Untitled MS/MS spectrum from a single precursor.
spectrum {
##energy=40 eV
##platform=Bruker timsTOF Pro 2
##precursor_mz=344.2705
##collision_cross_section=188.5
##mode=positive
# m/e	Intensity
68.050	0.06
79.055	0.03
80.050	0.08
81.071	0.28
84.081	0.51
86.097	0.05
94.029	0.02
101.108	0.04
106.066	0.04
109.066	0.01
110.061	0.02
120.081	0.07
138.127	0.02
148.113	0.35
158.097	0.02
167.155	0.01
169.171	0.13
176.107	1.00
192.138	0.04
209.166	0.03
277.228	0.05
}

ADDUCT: [M+H]+
FORMULA: C21H33N3O
SMILES: c1ccn(C2CCC(C(=O)N3CCC(NC4CCCC4)CC3)CC2)c1
